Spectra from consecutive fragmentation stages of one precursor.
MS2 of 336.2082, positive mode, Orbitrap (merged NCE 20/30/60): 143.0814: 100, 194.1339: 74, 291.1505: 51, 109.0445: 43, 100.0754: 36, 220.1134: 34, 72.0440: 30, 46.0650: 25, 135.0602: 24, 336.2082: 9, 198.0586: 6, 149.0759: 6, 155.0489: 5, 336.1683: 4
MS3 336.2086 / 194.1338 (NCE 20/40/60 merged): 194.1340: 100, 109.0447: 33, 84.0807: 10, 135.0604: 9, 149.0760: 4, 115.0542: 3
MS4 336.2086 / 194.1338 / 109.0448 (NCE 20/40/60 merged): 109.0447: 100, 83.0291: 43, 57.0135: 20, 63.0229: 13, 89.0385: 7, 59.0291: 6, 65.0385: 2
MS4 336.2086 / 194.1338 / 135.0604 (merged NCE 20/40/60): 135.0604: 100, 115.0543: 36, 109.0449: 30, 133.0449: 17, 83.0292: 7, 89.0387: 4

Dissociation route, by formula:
C18H27FN3O2+, minus C6H10N2O2 gives C12H17FN+, minus C5H11N gives C7H6F+
C18H27FN3O2+, minus C6H10N2O2 gives C12H17FN+, minus C3H9N gives C9H8F+
Adduct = [M+H]+
Formula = C18H26FN3O2
Smiles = CN(C)C(=O)CCNC(=O)N1CCC(Cc2cccc(F)c2)CC1
